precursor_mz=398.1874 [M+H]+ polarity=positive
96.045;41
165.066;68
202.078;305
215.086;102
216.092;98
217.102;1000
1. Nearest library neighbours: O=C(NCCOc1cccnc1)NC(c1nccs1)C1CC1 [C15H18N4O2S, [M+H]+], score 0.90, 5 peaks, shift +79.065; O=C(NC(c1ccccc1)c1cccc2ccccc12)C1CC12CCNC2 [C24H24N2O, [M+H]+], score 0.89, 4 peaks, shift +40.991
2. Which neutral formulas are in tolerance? C25H23N3O2 (+2.8 ppm), C10H27F3N7O4P (-3.3 ppm), C15H21F2N9O2 (+3.8 ppm), C12H25ClF5N7 (+5.3 ppm), C16H30F2N3O2PS (+9.3 ppm); 87 CHNOPSFCl formulas within 10 ppm
3. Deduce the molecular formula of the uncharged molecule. C25H23N3O2
4. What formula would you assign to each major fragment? 217.102 C17H13+, 216.092 C17H12+, 215.086 C17H11+, 165.066 C8H9N2O2+
5. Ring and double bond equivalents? 16
6. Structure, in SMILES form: Cc1nc(C)c(CC(=O)NC(c2ccccc2)c2cccc3ccccc23)c(=O)[nH]1
7. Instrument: Bruker timsTOF Pro 2
8. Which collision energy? stepped 20/40/60 eV
9. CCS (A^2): 199.9
